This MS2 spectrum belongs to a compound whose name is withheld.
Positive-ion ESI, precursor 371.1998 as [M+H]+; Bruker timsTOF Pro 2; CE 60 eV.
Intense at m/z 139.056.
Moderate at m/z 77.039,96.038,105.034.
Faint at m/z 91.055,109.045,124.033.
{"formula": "C19H23FN6O", "groups": "methoxy; tertiary amine; aniline nitrogen; benzene ring; piperazine; imidazole; pyrimidine", "smiles": "CCn1cnc2c(N3CCN(Cc4ccc(OC)c(F)c4)CC3)ncnc21"}
